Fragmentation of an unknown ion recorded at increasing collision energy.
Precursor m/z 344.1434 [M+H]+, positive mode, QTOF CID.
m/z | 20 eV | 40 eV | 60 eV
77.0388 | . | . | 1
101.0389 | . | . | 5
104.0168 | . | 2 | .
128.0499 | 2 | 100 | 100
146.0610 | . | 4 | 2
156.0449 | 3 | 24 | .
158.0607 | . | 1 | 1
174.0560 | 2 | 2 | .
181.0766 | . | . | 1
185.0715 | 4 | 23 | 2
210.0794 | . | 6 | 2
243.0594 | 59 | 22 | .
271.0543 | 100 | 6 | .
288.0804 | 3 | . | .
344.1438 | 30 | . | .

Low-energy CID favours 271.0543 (C14H11N2O2S+), whereas high-energy CID favours 128.0499 (C9H6N+).
- Assigned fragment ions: 271.0543 C14H11N2O2S+; 243.0594 C13H11N2OS+; 185.0715 C11H9N2O+; 156.0449 C10H6NO+; 128.0499 C9H6N+
- Neutral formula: C18H21N3O2S
- Structural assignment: CC(C)(C)NC(=O)C1CSCN1C(=O)c1nccc2ccccc12
